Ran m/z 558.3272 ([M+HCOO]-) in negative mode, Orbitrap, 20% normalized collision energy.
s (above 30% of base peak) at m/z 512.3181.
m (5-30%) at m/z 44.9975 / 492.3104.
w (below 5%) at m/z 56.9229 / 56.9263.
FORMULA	C29H41F2N5O
CLASS	Alkaloids and derivatives / Tropane alkaloids
SMILES	Cc1nnc(C(C)C)n1C1CC2CCC(C1)N2CCC(NC(=O)C1CCC(F)(F)CC1)c1ccccc1
NAME	Maraviroc
